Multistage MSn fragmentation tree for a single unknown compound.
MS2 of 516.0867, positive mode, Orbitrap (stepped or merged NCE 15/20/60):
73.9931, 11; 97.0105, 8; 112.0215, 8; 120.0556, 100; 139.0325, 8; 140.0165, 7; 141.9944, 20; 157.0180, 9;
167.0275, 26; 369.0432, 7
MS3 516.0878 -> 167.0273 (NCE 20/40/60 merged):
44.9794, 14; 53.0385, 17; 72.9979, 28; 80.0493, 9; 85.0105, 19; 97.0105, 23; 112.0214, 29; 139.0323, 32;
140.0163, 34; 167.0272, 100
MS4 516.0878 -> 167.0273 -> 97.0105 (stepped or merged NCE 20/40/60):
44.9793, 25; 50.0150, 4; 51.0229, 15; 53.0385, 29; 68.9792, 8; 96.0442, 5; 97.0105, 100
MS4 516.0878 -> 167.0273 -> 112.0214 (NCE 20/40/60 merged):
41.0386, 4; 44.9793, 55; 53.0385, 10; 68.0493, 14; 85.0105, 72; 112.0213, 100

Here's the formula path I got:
C19H18N9O5S2+ -(C12H11N7O4S)-> C7H7N2OS+ -(C2HNO)-> C5H6NS+
adduct: [M]+
formula: C19H18N9O5S2+
class: Beta lactams
name: Cefozopran
smiles: CON=C(C(=O)NC1C(=O)N2C(C(=O)O)=C(C[n+]3ccn4ncccc43)CSC12)c1nsc(N)n1
